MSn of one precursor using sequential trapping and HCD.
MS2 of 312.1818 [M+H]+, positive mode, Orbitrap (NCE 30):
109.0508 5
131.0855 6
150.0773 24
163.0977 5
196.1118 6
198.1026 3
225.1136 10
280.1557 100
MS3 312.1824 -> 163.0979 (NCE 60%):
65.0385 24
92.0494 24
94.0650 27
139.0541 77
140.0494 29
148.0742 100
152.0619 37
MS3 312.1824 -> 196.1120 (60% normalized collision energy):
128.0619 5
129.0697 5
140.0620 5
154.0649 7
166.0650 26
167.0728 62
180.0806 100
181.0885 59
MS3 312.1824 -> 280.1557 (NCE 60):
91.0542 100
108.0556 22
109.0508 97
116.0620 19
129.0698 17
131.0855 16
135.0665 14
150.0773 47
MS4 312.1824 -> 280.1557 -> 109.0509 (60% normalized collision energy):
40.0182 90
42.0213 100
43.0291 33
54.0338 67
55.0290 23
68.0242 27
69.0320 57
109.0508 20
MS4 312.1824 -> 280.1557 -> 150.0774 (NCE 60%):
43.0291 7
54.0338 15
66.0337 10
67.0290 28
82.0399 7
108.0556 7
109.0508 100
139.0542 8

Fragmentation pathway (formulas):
C17H22N5O+ -(CH4O)-> C16H18N5+ -(C10H10)-> C6H8N5+
FORMULA: C17H21N5O
SMILES: c1(C(CC)(CNc2cc(C)nc3ncnn23)OC)ccccc1
